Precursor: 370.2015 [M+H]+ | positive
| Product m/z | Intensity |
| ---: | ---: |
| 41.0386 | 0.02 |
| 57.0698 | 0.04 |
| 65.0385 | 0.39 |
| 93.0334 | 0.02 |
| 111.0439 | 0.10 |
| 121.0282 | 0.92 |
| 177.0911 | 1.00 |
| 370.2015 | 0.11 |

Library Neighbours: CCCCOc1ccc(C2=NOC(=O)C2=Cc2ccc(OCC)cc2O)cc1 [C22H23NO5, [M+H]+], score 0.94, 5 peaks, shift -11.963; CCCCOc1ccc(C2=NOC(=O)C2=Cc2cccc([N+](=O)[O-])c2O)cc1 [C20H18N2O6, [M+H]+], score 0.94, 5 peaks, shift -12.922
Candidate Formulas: C22H27NO4 (+0.6 ppm), C17H30F3NO2S (-1.9 ppm), C23H23N5 (-3.0 ppm), C17H27F4NO3 (+4.1 ppm); 22 CHNOPSFCl formulas within 5 ppm
Formula: C22H27NO4
Fragments: 177.0911 C11H13O2+, 121.0282 C7H5O2+, 65.0385 C5H5+, 57.0698 C4H9+
Diagnostic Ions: 57.0698 = butyl cation
Groups: amide, benzene ring
Smiles: CCCCOc1ccc(C(=O)Nc2ccccc2OCC2CCCO2)cc1
Name: 4-butoxy-N-[2-(tetrahydro-2-furanylmethoxy)phenyl]benzamide
Instrument: Orbitrap ID-X, MSn scans merged into one pseudo-MS2
Collision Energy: NCE 15/20/40/60 merged
